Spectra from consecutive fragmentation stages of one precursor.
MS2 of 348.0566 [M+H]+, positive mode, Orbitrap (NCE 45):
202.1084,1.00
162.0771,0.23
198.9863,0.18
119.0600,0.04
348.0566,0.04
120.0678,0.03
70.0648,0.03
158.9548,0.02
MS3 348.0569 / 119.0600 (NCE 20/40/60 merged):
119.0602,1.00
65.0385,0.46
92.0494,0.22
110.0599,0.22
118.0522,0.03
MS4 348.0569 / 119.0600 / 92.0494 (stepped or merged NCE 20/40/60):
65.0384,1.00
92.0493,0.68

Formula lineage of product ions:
C13H15BrN7+, minus C6H8BrN5 gives C7H7N2+, minus CHN gives C6H6N+
Proposed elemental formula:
C13H14BrN7
Enter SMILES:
Cn1ncc2c(N3CC(Cn4cc(Br)cn4)C3)ncnc21
